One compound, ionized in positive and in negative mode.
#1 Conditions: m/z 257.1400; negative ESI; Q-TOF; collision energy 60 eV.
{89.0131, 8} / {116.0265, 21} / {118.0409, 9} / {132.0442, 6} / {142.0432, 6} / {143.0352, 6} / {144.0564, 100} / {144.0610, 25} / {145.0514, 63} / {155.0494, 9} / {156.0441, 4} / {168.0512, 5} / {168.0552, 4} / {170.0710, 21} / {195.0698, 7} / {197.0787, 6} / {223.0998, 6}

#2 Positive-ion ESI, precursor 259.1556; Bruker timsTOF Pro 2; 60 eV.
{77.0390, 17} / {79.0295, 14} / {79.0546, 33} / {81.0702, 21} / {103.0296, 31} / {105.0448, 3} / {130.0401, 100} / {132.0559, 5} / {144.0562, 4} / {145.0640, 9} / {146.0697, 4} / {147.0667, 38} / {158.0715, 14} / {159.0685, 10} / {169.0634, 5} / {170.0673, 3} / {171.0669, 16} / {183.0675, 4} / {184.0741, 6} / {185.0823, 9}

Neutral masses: 258.1473 from 257.1400 as [M-H]-, 258.1483 from 259.1556 as [M+H]+.
MolecularFormula: C14H18N4O. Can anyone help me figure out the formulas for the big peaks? from the [M+H]+ precursor, 147.0667 C7H7N4+; 130.0401 C7H4N3+; 81.0702 C6H9+; 79.0546 C6H7+; 77.0390 C6H5+. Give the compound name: N-(2-methoxycyclohexyl)pyrido[2,3-b]pyrazin-6-amine. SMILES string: COC1CCCCC1Nc1ccc2nccnc2n1.
